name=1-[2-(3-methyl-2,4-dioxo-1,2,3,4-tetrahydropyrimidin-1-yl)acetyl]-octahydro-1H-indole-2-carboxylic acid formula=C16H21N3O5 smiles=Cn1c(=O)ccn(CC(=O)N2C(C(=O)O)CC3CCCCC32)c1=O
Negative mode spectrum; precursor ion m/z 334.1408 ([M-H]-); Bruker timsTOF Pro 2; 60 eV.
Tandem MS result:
**s 30-100%** 125.035 [C5H5N2O2-] 168.102 [C9H14NO2-]
**m 5-30%** 80.013 [C4H2NO-] 82.029 [C4H4NO-] 108.008 [C5H2NO2-] 233.130
**w 0-5%** 94.028 [C5H4NO-] 99.019 110.024 [C5H4NO2-] 139.052 [C6H7N2O2-]
CCS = 181.7
